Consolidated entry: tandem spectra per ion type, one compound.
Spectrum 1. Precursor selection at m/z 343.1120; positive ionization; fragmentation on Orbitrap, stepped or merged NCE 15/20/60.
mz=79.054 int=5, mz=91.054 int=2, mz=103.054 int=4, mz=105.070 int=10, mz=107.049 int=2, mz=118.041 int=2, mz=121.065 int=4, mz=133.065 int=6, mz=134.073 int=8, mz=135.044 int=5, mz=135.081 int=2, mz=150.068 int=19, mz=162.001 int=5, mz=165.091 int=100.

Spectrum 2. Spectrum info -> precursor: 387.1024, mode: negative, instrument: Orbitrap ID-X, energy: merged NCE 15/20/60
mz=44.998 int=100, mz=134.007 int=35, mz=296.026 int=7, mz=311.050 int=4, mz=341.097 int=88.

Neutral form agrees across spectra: 342.1047 from 343.1120 as [M+H]+; 342.1042 from 387.1024 as [M+HCOO]-.
{"formula": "C18H18N2O3S", "fragments": "from the [M+H]+ precursor, 165.091 C10H13O2+, 150.068 C9H10O2+, 134.073 C9H10O+, 133.065 C9H9O+, 105.070 C8H9+", "name": "N-[1-(3,4-dimethoxyphenyl)ethyl]-1,3-benzothiazole-6-carboxamide", "smiles": "COc1ccc(C(C)NC(=O)c2ccc3ncsc3c2)cc1OC"}
